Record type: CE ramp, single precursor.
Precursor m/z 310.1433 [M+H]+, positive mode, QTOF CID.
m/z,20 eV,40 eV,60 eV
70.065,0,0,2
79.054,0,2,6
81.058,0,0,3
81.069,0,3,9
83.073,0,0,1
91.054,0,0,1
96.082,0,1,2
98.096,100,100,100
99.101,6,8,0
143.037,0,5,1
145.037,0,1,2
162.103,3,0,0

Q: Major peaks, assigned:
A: 98.096 C6H12N+
Q: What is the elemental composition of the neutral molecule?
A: C14H20ClN5O
Q: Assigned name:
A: 2-{5-[(4-chloro-3,5-dimethyl-1H-pyrazol-1-yl)methyl]-1,2,4-oxadiazol-3-yl}azepane
Q: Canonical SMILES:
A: Cc1nn(Cc2nc(C3CCCCCN3)no2)c(C)c1Cl
